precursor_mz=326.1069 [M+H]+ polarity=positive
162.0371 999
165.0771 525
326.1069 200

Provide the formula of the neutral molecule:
C16H15N5OS
What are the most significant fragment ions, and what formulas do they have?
165.0771 C7H9N4O+, 162.0371 C9H8NS+
Report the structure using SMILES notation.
c1cccc(-c2csc(C(=O)Nc3cnc(N(C)C)nc3)n2)c1
Instrument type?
Orbitrap ID-X
CE:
NCE 20%
